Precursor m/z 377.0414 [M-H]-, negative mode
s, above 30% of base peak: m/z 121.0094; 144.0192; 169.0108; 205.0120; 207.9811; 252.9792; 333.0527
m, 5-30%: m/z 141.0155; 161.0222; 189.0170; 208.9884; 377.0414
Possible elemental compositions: C14H13F3N2O5S (-2.8 ppm), C10H12F5N4O4P (-7.8 ppm), C9H13F3N4O7S (+7.9 ppm); 190 CHNOPSFCl formulas within 10 ppm
MolecularFormula: C14H13F3N2O5S
Fragment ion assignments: 333.0527 C13H12F3N2O3S-, 252.9792 C8H4F3O4S-, 207.9811 C7H3F3O2S-, 169.0108 C8H3F2O2-, 144.0192 C7H3F3-
Structural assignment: CCc1onc(C)c1NS(=O)(=O)c1ccc(C(=O)O)c(C(F)(F)F)c1
Which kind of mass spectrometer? Bruker timsTOF Pro 2
Which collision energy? stepped 20/40/60 eV
CCS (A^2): 173.9
